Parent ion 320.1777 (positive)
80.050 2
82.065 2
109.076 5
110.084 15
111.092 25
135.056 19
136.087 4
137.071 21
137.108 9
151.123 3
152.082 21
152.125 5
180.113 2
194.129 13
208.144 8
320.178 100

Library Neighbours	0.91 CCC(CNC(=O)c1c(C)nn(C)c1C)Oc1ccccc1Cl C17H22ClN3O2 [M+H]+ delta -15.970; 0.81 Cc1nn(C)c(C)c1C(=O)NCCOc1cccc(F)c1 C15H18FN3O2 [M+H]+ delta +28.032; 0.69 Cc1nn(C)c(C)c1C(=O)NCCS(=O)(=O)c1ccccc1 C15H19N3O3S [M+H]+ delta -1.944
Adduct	[M+H]+
Neutral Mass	319.1696
Formula	C17H22FN3O2
Precursor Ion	C17H23FN3O2+
Fragments	208.144 C11H18N3O+; 194.129 C10H16N3O+; 152.082 C7H10N3O+; 137.071 C7H9N2O+; 135.056 C7H7N2O+; 111.092 C6H11N2+; 110.084 C6H10N2+; 109.076 C6H9N2+
Groups	amide; benzene ring; pyrazole; aryl fluoride
Smiles	CCC(CNC(=O)c1c(C)nn(C)c1C)Oc1ccccc1F
Instrument	Bruker timsTOF Pro 2
Collision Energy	20/40/60 eV combined
Ccs	179.8
